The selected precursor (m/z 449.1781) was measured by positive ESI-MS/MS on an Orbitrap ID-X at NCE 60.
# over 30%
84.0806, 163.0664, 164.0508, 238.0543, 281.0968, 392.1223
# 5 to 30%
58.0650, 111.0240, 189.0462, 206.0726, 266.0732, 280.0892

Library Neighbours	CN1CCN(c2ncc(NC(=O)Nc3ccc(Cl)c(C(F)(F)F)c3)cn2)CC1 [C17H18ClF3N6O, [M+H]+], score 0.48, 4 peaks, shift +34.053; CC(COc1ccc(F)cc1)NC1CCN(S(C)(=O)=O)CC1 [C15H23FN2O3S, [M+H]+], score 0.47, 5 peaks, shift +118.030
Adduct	[M+H]+
Neutral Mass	448.1711
Candidate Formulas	C25H30F2OS2 (+0.5 ppm), C25H22F2N4O2 (-0.6 ppm), C23H21F5N4 (+4.9 ppm); 111 CHNOPSFCl formulas within 5 ppm
Formula	C25H22F2N4O2
Groups	tertiary amine, benzene ring, piperazine, pyrimidine, aryl fluoride
Smiles	CN1CCN(c2nc3c(F)cccc3c(=O)n2-c2ccc(Oc3ccc(F)cc3)cc2)CC1
